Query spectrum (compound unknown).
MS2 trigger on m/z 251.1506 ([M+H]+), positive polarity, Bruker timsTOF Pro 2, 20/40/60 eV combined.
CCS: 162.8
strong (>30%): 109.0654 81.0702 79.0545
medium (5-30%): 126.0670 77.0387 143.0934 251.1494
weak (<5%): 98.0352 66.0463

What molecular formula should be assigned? C12H18N4O2
Structure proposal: CC1CC2(C(=O)NCCCc3nc(=O)[nH][nH]3)CC12
